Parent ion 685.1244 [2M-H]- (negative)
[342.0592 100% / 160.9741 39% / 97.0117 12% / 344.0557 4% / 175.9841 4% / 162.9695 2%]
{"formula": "C13H17N3O4S2", "fragments": "175.9841 C5H6NO2S2-, 160.9741 C5H5O2S2-, 97.0117 C5H5S-", "rdbe": "7", "name": "2-(3-methylthiophene-2-sulfonamido)-2-(1,3,5-trimethyl-1H-pyrazol-4-yl)acetic acid", "smiles": "Cc1ccsc1S(=O)(=O)NC(C(=O)O)c1c(C)nn(C)c1C", "instrument": "Bruker timsTOF Pro 2", "collision_energy": "20/40/60 eV combined", "ccs": "238.6"}
